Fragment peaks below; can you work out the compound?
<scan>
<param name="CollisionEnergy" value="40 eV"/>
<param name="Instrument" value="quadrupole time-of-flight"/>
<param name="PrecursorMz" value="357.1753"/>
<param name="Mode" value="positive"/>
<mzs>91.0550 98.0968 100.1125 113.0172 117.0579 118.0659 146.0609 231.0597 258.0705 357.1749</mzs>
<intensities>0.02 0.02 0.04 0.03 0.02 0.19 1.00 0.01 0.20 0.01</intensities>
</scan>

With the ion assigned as [M+H]+, the free molecule has mass 357.1753 - 1.0073 = 356.1680.
Elemental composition C19H24N4OS (+2.6 ppm, RDBE 10), picked from 58 formulas within 10 ppm.
Main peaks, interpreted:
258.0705 C13H12N3OS+, loss of C6H13N
146.0609 C9H8NO+, loss of C10H17N3S
118.0659 C8H8N+, loss of C11H17N3OS
100.1125 C6H14N+, loss of C13H11N3OS
Conclusion: N-{4-[(3-methylpiperidin-1-yl)methyl]-1,3-thiazol-2-yl}-2-(pyridin-3-yl)cyclopropane-1-carboxamide, C19H24N4OS, CC1CCCN(Cc2csc(NC(=O)C3CC3c3cccnc3)n2)C1.
